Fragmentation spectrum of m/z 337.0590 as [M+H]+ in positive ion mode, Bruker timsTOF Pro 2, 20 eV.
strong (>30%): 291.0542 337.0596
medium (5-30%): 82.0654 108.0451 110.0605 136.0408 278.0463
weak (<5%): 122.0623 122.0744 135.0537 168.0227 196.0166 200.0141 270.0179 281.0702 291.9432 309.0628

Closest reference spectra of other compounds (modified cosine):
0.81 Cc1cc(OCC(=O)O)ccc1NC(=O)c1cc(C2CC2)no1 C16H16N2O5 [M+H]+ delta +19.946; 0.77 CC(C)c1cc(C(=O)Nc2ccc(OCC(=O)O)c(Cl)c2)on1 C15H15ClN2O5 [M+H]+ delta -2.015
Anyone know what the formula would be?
C15H13ClN2O5
What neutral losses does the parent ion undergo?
CH2O2 (formic acid (or H2O + CO)) to 291.0542
Translate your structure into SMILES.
O=C(O)COc1ccc(NC(=O)c2cc(C3CC3)no2)cc1Cl
